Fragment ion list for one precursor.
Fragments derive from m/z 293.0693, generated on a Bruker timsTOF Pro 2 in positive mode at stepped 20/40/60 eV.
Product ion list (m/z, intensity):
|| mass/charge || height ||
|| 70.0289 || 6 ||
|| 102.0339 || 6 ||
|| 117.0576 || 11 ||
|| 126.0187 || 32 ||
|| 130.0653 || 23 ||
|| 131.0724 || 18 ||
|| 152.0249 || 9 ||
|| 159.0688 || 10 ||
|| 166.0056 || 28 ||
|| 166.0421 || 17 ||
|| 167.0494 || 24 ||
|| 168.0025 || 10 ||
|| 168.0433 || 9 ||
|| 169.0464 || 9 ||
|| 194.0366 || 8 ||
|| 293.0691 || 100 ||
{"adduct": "[M+H]+", "precursor_ion": "C14H14ClN2O3+", "fragments": "166.0421 C9H9ClN+, 166.0056 C8H5ClNO+, 130.0653 C9H8N+, 126.0187 C5H4NO3+, 117.0576 C8H7N+", "formula": "C14H13ClN2O3", "smiles": "COc1cc(C(=O)N2CCCc3cccc(Cl)c32)on1"}
